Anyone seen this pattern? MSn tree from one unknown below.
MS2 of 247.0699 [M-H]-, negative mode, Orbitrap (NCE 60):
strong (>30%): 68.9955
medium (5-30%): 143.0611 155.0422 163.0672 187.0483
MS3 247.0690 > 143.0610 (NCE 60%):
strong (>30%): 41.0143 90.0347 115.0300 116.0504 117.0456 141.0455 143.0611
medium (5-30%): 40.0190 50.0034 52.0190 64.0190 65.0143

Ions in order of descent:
C10H10F3N2O2- -(CH3F3O2)-> C9H7N2-
{"formula": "C10H11F3N2O2", "smiles": "O=C(O)Cn1nc(C(F)(F)F)c2c1CCCC2"}
